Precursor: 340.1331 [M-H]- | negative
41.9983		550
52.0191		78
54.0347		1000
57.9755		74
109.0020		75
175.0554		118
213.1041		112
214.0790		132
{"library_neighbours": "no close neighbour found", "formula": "C16H16FN7O", "diagnostic_ions": "41.9983 = cyanate", "smiles": "Cn1nncc1C(=O)NC1CCc2nnc(-c3ccc(F)cc3)n2C1", "instrument": "Orbitrap ID-X", "collision_energy": "NCE 60"}
